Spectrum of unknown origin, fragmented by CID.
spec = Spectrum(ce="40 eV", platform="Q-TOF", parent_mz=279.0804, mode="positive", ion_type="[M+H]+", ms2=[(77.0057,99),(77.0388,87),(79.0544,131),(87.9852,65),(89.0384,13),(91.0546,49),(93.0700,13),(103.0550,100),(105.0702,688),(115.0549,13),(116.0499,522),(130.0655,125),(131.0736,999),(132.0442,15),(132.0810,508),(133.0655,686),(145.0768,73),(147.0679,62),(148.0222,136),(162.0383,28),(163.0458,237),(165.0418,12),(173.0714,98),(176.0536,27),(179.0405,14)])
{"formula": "C13H14N2O3S", "groups": "ester; methoxy; thioether; benzene ring", "smiles": "COC(=O)CSc1nnc(-c2ccc(C)c(C)c2)o1"}
